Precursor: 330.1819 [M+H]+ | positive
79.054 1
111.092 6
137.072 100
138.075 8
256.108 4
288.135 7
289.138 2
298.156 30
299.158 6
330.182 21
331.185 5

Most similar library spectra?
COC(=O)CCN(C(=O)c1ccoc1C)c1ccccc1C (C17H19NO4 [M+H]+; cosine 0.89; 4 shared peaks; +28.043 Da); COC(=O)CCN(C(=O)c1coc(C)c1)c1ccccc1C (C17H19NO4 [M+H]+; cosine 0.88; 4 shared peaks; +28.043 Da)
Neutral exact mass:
329.1739
Write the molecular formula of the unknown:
C18H23N3O3
Best-matching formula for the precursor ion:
C18H24N3O3+
Write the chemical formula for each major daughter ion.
298.156 C17H20N3O2+, 288.135 C15H18N3O3+, 256.108 C14H14N3O2+, 137.072 C7H9N2O+, 111.092 C6H11N2+
Proper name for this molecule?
methyl 4-(propan-2-yl)-3-(1,3,5-trimethyl-1H-pyrazole-4-amido)benzoate
Proposed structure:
COC(=O)c1ccc(C(C)C)c(NC(=O)c2c(C)nn(C)c2C)c1
Instrument:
Bruker timsTOF Pro 2
CE:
20/40/60 eV combined
CCS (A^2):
177.8
